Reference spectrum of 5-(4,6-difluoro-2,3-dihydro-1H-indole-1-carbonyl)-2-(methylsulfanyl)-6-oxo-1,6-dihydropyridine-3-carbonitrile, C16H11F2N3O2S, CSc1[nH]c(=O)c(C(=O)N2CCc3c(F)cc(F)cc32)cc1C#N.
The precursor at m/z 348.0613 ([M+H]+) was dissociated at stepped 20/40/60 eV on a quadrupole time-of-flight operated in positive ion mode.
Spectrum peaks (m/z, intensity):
mz:
89.0141 110.0065 117.0089 125.0174 145.0037 193.0072 211.0176
Rel. Int.:
0.072 0.027 0.077 0.038 0.380 1.000 0.021
